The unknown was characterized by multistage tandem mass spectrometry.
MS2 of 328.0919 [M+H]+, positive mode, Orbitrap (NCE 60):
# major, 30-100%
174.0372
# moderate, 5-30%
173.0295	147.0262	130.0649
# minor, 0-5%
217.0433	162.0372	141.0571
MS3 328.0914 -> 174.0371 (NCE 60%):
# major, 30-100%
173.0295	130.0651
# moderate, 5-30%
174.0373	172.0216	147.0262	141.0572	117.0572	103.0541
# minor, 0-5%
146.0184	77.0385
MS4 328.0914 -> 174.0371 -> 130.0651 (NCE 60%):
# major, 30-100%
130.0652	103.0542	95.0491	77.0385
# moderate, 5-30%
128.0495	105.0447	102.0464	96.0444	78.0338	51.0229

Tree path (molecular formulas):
C17H15FN3OS+ -(C7H7FN2O)-> C10H8NS+ -(CS)-> C9H8N+
{"formula": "C17H14FN3OS", "smiles": "O=C(NCc1cccnc1-c1cccs1)Nc1ccccc1F"}
